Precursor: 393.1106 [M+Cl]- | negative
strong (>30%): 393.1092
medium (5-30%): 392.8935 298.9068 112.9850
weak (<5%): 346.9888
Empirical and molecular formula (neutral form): C20H22O6. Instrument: Orbitrap ID-X. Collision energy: 15% (normalized).
